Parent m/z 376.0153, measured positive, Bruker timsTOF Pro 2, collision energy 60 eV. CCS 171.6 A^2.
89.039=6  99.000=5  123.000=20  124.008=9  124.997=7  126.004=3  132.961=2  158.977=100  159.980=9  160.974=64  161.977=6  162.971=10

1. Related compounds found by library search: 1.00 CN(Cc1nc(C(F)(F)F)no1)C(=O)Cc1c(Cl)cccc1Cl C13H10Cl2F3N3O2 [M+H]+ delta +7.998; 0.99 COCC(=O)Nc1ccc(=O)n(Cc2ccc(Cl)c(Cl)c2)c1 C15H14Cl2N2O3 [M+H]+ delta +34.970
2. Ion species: [M+H]+
3. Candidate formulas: C13H14Cl2F3NO2S (+1.6 ppm), C13H8ClF2N3O6 (+2.8 ppm), C17H2F5N3O2 (+3.5 ppm); 160 CHNOPSFCl formulas within 10 ppm
4. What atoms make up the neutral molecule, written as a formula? C13H14Cl2F3NO2S
5. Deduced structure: c1(Cl)ccc(CSCC(=O)NCCC(O)C(F)(F)F)c(Cl)c1
